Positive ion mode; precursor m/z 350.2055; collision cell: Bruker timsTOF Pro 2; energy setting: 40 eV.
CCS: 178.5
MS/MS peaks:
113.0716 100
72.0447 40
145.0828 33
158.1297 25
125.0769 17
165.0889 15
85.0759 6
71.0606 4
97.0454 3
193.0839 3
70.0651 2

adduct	[M+H]+
formula	C16H26F3N3O2
smiles	CN(C)C(=O)N1CCN(C(=O)CC2CCC(C(F)(F)F)CC2)CC1
